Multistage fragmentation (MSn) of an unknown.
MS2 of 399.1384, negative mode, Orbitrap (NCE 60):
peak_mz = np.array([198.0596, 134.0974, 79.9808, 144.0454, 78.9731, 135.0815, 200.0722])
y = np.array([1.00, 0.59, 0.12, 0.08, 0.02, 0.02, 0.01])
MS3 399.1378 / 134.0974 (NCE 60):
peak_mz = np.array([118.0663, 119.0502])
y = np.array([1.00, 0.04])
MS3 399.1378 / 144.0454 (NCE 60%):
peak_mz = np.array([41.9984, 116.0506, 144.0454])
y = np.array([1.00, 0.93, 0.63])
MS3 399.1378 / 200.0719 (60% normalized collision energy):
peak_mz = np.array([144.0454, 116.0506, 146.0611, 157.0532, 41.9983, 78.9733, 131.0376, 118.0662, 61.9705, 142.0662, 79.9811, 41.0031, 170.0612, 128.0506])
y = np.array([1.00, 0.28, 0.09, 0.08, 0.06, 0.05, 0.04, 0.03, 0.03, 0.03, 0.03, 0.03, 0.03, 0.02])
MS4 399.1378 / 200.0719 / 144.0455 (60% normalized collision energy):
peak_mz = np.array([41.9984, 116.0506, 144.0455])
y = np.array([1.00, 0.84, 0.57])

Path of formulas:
C21H23N2O4S-, minus C12H11NO4S gives C9H12N-
C21H23N2O4S-, minus C12H17NO3S gives C9H6NO-
C21H23N2O4S-, minus C9H13NO2S gives C12H10NO2-, minus C3H4O gives C9H6NO-
What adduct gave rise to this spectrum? [M-H]-
Which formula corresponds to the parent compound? C21H24N2O4S
Any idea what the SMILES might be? C(=O)(CCC1Cc2ccccc2NC1=O)NS(=O)(=O)c1cccc(C(C)C)c1
